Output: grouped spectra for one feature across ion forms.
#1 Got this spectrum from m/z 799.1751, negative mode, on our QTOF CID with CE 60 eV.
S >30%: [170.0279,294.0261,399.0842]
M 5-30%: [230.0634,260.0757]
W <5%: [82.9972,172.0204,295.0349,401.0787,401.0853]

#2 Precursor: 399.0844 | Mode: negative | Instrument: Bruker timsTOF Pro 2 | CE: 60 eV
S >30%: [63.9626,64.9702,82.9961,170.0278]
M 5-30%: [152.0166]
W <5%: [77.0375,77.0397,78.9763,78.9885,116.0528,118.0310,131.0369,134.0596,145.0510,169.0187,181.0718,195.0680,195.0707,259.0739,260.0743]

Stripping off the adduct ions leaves 400.0912 from 799.1751 as [2M-H]-; 400.0917 from 399.0844 as [M-H]-.
- What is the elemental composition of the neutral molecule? C20H20N2O3S2
- Annotated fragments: from the [M-H]- precursor, 170.0278 C7H8NO2S-; 152.0166 C7H6NOS-; 82.9961 C4H3S-; 64.9702 HO2S-; 63.9626 O2S-
- Putative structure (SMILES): Cc1ccc(S(=O)(=O)NCc2ccccc2)cc1C(=O)NCc1cccs1
